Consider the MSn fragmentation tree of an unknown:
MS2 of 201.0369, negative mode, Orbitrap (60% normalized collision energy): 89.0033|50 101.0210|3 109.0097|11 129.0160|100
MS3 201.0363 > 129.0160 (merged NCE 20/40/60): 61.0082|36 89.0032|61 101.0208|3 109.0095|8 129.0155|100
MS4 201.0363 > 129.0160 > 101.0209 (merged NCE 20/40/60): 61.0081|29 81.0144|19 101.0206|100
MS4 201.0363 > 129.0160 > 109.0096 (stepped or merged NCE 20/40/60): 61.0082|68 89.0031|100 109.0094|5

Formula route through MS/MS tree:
C9H7F2O3- -(C3H4O2)-> C6H3F2O- -(CO)-> C5H3F2-
C9H7F2O3- -(C3H4O2)-> C6H3F2O- -(FH)-> C6H2FO-
1. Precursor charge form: [M-H]-
2. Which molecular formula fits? C9H8F2O3
3. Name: 2-(3,4-difluorophenoxy)propanoic acid
4. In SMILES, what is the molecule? CC(Oc1ccc(F)c(F)c1)C(=O)O
